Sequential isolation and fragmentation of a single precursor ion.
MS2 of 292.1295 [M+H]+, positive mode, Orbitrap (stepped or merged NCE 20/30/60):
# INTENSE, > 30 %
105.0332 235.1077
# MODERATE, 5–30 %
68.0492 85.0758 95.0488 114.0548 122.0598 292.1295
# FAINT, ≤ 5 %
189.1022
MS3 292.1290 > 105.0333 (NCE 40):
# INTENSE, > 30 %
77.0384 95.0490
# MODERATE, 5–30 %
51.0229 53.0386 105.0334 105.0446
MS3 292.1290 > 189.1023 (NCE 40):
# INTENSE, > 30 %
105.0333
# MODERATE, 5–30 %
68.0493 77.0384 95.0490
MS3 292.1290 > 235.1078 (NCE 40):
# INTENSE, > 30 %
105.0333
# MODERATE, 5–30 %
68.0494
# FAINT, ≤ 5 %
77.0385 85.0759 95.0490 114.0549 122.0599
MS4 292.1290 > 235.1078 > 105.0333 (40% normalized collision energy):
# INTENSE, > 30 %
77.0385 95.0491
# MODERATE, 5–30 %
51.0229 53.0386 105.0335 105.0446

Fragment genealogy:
C14H18N3O4+ -(C7H13N3O3)-> C7H5O+
C14H18N3O4+ -(C3H5NO3)-> C11H13N2O+
C14H18N3O4+ -(C2H3NO)-> C12H15N2O3+ -(C5H10N2O2)-> C7H5O+
1. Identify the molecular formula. C14H17N3O4
2. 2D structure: NCC(=O)N1CC(NC(=O)c2ccccc2)CC1C(=O)O
3. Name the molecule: Danegaptide
